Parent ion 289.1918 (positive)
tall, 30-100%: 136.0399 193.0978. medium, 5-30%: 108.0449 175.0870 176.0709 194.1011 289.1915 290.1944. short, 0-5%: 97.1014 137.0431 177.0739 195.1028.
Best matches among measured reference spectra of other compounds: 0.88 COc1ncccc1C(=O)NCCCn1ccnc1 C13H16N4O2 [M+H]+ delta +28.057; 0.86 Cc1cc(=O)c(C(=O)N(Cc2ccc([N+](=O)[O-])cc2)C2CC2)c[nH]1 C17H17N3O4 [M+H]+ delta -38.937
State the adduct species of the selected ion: [M+H]+
Formulas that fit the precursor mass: C10H24N8S (+0.2 ppm), C17H24N2O2 (+2.6 ppm), C15H29O3P (-3.2 ppm), C14H28N2O2S (-9.1 ppm); 11 CHNOPSFCl formulas within 10 ppm
Give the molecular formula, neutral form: C17H24N2O2
Peak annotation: 193.0978 C10H13N2O2+; 176.0709 C10H10NO2+; 136.0399 C7H6NO2+
Structure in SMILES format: Cc1cc(O)nc(C(=O)N(C2CCC(C)CC2)C2CC2)c1
Instrument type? Bruker timsTOF Pro 2
Energy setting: 20 eV
CCS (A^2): 171.8
